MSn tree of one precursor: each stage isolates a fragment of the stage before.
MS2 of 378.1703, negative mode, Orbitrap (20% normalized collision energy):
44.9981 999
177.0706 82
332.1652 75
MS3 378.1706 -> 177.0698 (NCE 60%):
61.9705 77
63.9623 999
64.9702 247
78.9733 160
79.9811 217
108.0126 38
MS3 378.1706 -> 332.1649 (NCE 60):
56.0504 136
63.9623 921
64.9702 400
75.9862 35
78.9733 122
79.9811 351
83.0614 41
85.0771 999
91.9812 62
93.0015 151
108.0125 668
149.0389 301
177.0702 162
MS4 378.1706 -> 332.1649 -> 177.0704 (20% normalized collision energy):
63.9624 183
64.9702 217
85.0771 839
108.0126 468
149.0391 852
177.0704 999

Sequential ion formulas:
C15H28N3O6S- -(C9H15NO4)-> C6H13N2O2S-
C15H28N3O6S- -(CH2O2)-> C14H26N3O4S- -(C8H13NO2)-> C6H13N2O2S-
Adduct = [M+HCOO]-
Formula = C14H27N3O4S
Smiles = CCS(=O)(=O)N1CCN(C(=O)NC2CCOC(C)(C)C2)CC1
